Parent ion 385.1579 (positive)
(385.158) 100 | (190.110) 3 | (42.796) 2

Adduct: [M+H]+
Neutral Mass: 384.1508
Formula: C21H24N2O3S
Rdbe: 11
Smiles: O=C1CCCCN1c1cccc(NS(=O)(=O)c2ccc3c(c2)CCCC3)c1
Instrument: Orbitrap ID-X
Collision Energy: 20% (normalized)
